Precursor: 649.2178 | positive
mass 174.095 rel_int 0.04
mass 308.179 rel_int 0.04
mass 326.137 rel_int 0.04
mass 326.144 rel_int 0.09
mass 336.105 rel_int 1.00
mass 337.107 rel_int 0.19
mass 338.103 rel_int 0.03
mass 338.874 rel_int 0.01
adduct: [2M+Na]+
formula: C15H20FNO3S
smiles: c1(C(=O)NCC2CCCCS2(=O)=O)c(C)cc(F)cc1C
instrument: Bruker timsTOF Pro 2
collision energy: 20 eV
ccs: 236.9
